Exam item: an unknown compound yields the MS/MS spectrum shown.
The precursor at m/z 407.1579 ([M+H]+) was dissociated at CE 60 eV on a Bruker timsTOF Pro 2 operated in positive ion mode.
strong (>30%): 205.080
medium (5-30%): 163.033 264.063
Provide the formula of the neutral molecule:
C19H26N4O2S2
Report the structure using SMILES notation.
c12c(sc3nc(SCC(=O)N4CC(C)OC(C)C4)nc(N)c13)CC(C)CC2
